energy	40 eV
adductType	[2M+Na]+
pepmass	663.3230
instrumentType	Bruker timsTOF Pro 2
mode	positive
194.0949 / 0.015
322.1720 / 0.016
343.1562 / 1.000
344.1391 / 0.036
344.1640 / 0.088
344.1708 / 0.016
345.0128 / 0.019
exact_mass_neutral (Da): 320.1671. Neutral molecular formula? C16H24N4OS. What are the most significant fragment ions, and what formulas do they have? 343.1562 C16H24N4NaOS+.
